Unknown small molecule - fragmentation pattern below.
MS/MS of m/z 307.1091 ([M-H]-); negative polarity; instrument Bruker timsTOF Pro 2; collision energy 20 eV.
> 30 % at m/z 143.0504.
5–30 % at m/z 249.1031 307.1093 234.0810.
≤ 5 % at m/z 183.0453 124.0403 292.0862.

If [M-H]- is correct, the neutral compound is 307.1091 + 1.0073 = 308.1164 Da.
Q: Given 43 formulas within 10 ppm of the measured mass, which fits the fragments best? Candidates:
C18H16N2O3 +0.9 ppm, 100%
C8H14F2N8O3 +2.2 ppm, 100%
C15H17FN2O4 -2.8 ppm, 100%
Rather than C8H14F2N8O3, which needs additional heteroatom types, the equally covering C18H16N2O3 is selected (+0.9 ppm, RDBE 12).
Diagnostic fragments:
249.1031 C16H13N2O-, loss of C2H2O2
143.0504 C10H7O-, loss of C8H8N2O2
Candidate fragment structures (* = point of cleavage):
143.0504 *Oc1cccc2ccccc12
Record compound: N-(6-methoxypyridin-3-yl)-2-(naphthalen-1-yloxy)acetamide [C18H16N2O3] COc1ccc(NC(=O)COc2cccc3ccccc23)cn1
